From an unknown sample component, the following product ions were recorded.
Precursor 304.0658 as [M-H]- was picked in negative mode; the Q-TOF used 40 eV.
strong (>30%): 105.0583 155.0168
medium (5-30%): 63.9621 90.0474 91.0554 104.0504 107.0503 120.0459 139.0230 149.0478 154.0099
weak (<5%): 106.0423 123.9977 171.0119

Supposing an [M-H]- ion, M works out to 304.0658 + 1.0073 = 305.0731 Da.
52 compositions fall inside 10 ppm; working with C15H15NO4S (+2.9 ppm; RDBE 9).
Main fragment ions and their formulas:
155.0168 C7H7O2S-, loss of C8H7NO2
154.0099 C7H6O2S-, loss of C8H8NO2
149.0478 C8H7NO2-, loss of C7H7O2S
139.0230 C7H7OS-, loss of C8H7NO3
107.0503 C7H7O-, loss of C8H7NO3S
105.0583 C7H7N-, loss of C8H7O4S
104.0504 C7H6N-, loss of C8H8O4S
91.0554 C7H7-, loss of C8H7NO4S
90.0474 C7H6-, loss of C8H8NO4S
Portions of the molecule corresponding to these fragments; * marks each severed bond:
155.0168 *S(=O)(=O)c1ccc(C)cc1
154.0099 *S(=O)(=O)c1ccc(C)cc1
149.0478 *N(C)c1ccc(C(=O)O)cc1
107.0503 *C(=O)c1ccc(*)cc1
Candidate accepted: Cc1ccc(S(=O)(=O)N(C)c2ccc(C(=O)O)cc2)cc1, C15H15NO4S.
